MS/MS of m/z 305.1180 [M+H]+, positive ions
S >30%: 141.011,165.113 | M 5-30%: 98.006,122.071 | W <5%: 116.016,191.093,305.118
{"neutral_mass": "304.1106", "formula": "C13H16N6OS", "fragments": "191.093 C9H11N4O+, 165.113 C8H13N4+, 141.011 C5H5N2OS+, 122.071 C6H8N3+, 98.006 C4H4NS+", "groups": "urea, piperazine, thiazole, pyrimidine", "smiles": "O=C(NCc1nccs1)N1CCN(c2ncccn2)CC1", "instrument": "Orbitrap ID-X", "collision_energy": "NCE 20%"}
